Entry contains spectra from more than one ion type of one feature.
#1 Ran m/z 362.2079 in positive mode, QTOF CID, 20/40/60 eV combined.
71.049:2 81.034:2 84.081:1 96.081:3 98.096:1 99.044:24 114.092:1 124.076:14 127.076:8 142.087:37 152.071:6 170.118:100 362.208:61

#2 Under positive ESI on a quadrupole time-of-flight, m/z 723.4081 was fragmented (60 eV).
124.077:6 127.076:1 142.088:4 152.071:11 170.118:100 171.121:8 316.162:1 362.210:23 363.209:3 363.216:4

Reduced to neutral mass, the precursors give 361.2006 from 362.2079 as [M+H]+; 361.2004 from 723.4081 as [2M+H]+.
formula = C19H27N3O4
fragments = from the [M+H]+ precursor, 170.118 C9H16NO2+, 142.087 C7H12NO2+, 127.076 C7H11O2+, 124.076 C7H10NO+, 99.044 C5H7O2+
smiles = O=C(OCC)C1CCCN(CC(=O)Nc2ccc(C(=O)N(C)C)cc2)C1
